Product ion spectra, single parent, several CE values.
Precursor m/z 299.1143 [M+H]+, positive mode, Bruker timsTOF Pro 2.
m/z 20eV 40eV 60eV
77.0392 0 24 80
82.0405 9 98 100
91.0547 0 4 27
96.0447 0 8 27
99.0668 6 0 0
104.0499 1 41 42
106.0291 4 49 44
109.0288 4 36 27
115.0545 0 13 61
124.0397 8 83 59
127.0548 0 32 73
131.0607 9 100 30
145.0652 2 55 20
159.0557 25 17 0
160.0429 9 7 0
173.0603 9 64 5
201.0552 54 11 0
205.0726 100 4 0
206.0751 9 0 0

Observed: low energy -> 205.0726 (C9H9N4O2+) base peak; high energy -> 82.0405 (C3H4N3+) base peak.
Q: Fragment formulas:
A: 205.0726 C9H9N4O2+; 201.0552 C12H9O3+; 173.0603 C11H9O2+; 145.0652 C10H9O+; 127.0548 C10H7+; 124.0397 C6H6NO2+; 109.0288 C6H5O2+; 106.0291 C6H4NO+
Q: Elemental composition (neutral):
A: C15H14N4O3
Q: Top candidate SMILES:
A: O=C(NCc1c[nH]nn1)c1occc1COc1ccccc1
